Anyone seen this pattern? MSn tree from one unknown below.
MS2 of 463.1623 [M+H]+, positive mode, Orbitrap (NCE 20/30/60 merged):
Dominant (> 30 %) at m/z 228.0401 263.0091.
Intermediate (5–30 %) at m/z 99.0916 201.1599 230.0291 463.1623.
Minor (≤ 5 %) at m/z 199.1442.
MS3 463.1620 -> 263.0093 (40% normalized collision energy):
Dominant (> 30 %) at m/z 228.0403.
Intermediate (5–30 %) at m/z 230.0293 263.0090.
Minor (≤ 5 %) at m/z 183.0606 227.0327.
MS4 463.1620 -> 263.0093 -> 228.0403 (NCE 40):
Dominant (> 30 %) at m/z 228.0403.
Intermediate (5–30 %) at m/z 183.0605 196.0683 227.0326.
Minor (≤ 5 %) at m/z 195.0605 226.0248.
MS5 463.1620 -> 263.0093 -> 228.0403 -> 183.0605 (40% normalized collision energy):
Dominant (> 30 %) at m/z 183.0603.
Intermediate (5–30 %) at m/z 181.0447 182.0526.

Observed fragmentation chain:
C24H29ClFN2O2S+ -(C10H20N2O2)-> C14H9ClFS+ -(Cl)-> C14H9FS+ -(CHS)-> C13H8F+
FORMULA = C24H28ClFN2O2S
SMILES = Fc1ccc2c(c1)Sc1ccc(Cl)cc1CC2N1CCN(CCC2OCCCO2)CC1
